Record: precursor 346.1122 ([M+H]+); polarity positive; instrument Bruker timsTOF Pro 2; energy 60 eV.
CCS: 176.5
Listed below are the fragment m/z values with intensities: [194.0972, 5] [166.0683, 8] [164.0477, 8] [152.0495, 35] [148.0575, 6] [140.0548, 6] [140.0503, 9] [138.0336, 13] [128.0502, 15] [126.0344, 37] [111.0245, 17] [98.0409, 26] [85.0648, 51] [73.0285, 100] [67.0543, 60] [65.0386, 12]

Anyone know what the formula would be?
C15H20FNO5S
Please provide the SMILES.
C(CS(C)(=O)=O)C(=O)Nc1cc(F)ccc1OCC1CCCO1
